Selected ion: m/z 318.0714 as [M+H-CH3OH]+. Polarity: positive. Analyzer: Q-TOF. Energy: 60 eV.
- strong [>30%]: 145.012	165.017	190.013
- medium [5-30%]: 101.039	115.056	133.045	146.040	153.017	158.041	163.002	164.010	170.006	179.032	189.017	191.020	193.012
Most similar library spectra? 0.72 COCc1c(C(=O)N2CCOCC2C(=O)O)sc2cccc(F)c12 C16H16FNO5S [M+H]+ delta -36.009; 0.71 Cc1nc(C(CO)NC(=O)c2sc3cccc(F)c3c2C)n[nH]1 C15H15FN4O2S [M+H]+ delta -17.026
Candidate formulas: C24H12FNO (+0.1 ppm), C16H16FN3O3S (+2.0 ppm), C14H21FNO4PS (-2.7 ppm), C15H19Cl2F2N3 (-5.9 ppm), C14H15F4N3OS (+9.0 ppm); 99 CHNOPSFCl formulas within 10 ppm
Which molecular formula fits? C16H16FN3O3S
Interpreted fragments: 193.012 C10H6FOS+, 190.013 C10H5FNS+, 165.017 C9H6FS+
Substructures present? amide; methoxy; benzene ring; thiophene; aryl fluoride
Tentative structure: COCc1c(C(=O)NC(C)c2nc(C)no2)sc2cccc(F)c12
